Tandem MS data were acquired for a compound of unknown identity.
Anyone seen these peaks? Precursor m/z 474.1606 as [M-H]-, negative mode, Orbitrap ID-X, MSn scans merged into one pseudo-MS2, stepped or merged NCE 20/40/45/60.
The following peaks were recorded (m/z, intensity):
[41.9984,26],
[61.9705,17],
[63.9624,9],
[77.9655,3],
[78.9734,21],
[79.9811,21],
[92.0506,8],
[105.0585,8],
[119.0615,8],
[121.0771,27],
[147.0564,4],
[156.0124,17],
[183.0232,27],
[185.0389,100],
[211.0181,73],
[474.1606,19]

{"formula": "C25H25N5O3S", "smiles": "c1ccc(S(N)(=O)=O)cc1CNC(=O)NCc1cn(Cc2ccccc2)nc1-c1ccccc1"}
